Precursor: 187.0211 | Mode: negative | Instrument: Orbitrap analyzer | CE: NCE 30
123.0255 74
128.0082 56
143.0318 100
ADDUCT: [M-H]-
CANDIDATE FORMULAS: C5H11Cl2FN2 (+0.2 ppm), C6H8F4S (+0.5 ppm), C8H6F2O3 (-0.7 ppm)
FORMULA: C8H6F2O3
GROUPS: carboxylic acid; methoxy; benzene ring; aryl fluoride
SMILES: COc1ccc(F)c(C(=O)O)c1F
NAME: 2,6-Difluoro-3-methoxybenzoic acid
